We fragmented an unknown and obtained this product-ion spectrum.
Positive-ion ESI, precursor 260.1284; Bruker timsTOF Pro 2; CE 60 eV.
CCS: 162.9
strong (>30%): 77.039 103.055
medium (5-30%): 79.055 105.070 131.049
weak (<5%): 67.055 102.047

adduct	[M+H]+
formula	C15H17NO3
smiles	O=C(O)c1ccc(CCNC(=O)C2CC=CC2)cc1
